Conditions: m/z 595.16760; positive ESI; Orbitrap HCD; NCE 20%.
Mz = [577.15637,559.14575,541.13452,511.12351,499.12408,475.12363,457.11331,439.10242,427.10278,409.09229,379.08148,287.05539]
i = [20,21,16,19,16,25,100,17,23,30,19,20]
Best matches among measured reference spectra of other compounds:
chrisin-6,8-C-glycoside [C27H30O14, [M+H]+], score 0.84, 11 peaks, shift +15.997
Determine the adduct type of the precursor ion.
[M+H]+
Neutral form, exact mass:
594.1585
Elemental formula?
C27H30O15
Assign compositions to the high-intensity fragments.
559.14575 C27H27O13+, 475.12363 C23H23O11+, 457.11331 C23H21O10+, 427.10278 C22H19O9+, 409.09229 C22H17O8+
What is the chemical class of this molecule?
Phenylpropanoids and polyketides > Flavonoids > Flavonoid glycosides
NPClassifier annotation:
Shikimates and Phenylpropanoids; Flavonoids
Assigned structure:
O=c1cc(-c2ccc(O)cc2)oc2c(C3OC(CO)C(O)C(O)C3O)c(O)c(C3OC(CO)C(O)C(O)C3O)c(O)c12
Exam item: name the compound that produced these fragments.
Vicenin 2
Which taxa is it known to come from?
Passiflora incarnata, Citrus reticulata, Citrus deliciosa, Vicia faba and 81 more
